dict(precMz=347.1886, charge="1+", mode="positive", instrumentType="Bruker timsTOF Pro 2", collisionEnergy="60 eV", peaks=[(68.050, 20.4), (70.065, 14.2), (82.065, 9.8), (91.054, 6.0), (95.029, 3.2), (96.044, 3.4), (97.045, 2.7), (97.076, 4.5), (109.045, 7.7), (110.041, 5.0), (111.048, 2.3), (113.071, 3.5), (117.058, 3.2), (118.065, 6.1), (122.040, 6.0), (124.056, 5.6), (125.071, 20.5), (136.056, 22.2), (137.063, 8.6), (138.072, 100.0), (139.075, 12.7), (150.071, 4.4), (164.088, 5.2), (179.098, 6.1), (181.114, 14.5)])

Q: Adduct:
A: [M+H]+
Q: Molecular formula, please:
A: C18H23FN4O2
Q: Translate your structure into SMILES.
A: CC(C)(C#N)C(=O)NCCC(=O)N1CCN(c2ccc(F)cc2)CC1
